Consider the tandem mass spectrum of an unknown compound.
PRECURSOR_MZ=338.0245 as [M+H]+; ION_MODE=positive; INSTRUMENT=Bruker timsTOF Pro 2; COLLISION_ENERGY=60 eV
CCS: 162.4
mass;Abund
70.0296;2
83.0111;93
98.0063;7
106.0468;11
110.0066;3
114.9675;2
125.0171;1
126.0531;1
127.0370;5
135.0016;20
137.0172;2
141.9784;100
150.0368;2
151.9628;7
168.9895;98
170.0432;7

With [M+H]+ as the ion type, we get M = 338.0245 - 1.0073 = 337.0172.
Accurate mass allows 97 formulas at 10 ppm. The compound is C11H10F3N3O2S2 (+1.7 ppm, 7 rings plus double bonds).
Here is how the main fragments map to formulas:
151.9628 C6H2NS2+, loss of C5H9F3N2O2
135.0016 C6H3N2S+, loss of C5H8F3NO2S
106.0468 C4H6F2N+, loss of C7H5FN2O2S2
83.0111 C2H2F3+, loss of C9H9N3O2S2
Observed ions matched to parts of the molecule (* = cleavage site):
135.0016 *c1ncnc2ccsc12
83.0111 *CC(F)(F)F
Solution: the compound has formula C11H10F3N3O2S2 and SMILES FC(F)(F)COC(=O)NCCSc1ncnc2ccsc12.
